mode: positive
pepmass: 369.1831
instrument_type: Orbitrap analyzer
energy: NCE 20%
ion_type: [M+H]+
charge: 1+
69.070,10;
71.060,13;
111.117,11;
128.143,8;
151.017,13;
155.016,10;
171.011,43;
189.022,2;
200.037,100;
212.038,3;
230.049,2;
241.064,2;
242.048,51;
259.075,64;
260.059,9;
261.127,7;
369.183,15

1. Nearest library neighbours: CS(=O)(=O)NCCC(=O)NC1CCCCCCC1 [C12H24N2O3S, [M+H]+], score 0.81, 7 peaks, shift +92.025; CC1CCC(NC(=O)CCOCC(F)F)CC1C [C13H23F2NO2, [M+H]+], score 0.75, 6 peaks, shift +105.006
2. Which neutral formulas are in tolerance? C12H29N6O3PS (-0.3 ppm), C19H21FN6O (-0.7 ppm), C18H28N2O4S (-3.1 ppm), C15H30Cl2N4O2 (+3.4 ppm); 34 CHNOPSFCl formulas within 5 ppm
3. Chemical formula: C18H28N2O4S
4. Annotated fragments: 259.075 C10H15N2O4S+, 242.048 C10H12NO4S+, 200.037 C8H10NO3S+
5. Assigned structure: COc1ccc(S(=O)(=O)NCCC(=O)NC2CCCCCCC2)cc1
